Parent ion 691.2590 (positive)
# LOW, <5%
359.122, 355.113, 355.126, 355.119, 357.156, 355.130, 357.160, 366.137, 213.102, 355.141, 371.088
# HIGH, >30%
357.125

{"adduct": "[2M+Na]+", "formula": "C17H22N2O3S", "smiles": "CCOC1CC(NC(=O)c2cc3sccc3[nH]2)C12CCOCC2", "instrument": "Bruker timsTOF Pro 2", "collision_energy": "20 eV", "ccs": "262.6"}
